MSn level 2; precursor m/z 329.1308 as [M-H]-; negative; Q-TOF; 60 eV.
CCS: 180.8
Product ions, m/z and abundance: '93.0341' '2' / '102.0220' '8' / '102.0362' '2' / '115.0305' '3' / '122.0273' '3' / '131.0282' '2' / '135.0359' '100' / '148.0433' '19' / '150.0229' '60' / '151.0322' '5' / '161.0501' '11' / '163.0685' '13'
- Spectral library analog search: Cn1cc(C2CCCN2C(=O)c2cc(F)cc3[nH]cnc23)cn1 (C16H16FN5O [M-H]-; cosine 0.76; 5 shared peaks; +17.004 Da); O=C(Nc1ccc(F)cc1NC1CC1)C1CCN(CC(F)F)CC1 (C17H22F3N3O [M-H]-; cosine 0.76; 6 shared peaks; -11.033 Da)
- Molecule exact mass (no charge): 330.1380
- Best-fit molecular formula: C18H19FN2O3
- Substructure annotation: amide, methoxy, aniline nitrogen, benzene ring, aryl fluoride
- Structure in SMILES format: COc1cccc(C(=O)Nc2ccc(F)cc2NC2CC2)c1OC
- Any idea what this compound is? N-[2-(cyclopropylamino)-4-fluorophenyl]-2,3-dimethoxybenzamide
